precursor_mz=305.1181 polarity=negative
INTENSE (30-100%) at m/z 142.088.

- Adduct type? [M-H]-
- Exact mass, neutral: 306.1249
- Which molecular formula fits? C12H22N2O5S
- What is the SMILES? CC1CN(C(=O)NCC(C)S(C)(=O)=O)CCC1C(=O)O
- MS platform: Bruker timsTOF Pro 2
- Which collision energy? 40 eV
- CCS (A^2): 165.4
